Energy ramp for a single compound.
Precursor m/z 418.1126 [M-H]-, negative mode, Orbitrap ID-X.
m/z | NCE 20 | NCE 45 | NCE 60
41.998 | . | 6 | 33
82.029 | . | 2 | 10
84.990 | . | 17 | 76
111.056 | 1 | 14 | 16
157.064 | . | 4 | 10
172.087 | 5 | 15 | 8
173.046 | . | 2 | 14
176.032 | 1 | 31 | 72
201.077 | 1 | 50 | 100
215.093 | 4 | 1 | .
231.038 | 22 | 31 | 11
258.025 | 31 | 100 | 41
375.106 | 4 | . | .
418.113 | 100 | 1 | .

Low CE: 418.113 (C19H15F3N5O3-) most intense. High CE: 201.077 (C10H9N4O-) most intense.
{"fragments": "201.077 C10H9N4O-, 173.046 C8H5N4O-, 84.990 CF3O-, 41.998 CNO-", "formula": "C19H16F3N5O3", "smiles": "O=C(Cn1nc(-c2cccnc2)n(C2CC2)c1=O)Nc1ccc(OC(F)(F)F)cc1"}
